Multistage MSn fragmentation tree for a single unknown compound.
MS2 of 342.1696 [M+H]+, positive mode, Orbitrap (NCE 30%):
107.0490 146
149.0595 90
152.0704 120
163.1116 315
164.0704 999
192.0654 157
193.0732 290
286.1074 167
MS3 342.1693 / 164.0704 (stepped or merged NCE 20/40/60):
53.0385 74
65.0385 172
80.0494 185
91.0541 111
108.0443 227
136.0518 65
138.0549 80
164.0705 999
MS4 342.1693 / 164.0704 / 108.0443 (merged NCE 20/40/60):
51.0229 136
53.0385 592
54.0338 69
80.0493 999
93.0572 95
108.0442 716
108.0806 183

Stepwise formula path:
C20H24NO4+, minus C11H14O2 gives C9H10NO2+, minus C3H4O gives C6H6NO+
What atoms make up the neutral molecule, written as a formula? C20H23NO4. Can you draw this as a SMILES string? CCC(C)c1ccc(OCC(=O)Nc2ccc3c(c2)OCCO3)cc1.
